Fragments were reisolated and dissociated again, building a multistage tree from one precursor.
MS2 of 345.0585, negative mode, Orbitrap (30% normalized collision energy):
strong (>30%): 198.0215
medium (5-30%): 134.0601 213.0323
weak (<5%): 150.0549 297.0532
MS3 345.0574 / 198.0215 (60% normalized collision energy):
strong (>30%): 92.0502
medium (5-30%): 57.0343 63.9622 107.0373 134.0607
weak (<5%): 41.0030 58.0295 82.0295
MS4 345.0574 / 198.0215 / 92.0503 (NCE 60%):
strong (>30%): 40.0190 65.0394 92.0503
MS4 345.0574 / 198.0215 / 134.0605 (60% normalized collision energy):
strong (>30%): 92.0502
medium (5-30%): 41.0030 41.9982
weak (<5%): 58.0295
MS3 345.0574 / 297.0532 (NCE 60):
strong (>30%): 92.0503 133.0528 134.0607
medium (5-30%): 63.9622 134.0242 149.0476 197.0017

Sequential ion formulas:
C13H17N2O5S2-, minus C5H9NO2S gives C8H8NO3S-, minus C2H2O3S gives C6H6N-
C13H17N2O5S2-, minus C5H9NO2S gives C8H8NO3S-, minus O2S gives C8H8NO-
C13H17N2O5S2-, minus CH4S gives C12H13N2O5S-
Selected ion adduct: [M-H]-. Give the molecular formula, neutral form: C13H18N2O5S2. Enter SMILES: C(C)(=O)Nc1ccc(S(=O)(=O)NC(CCSC)C(=O)O)cc1.
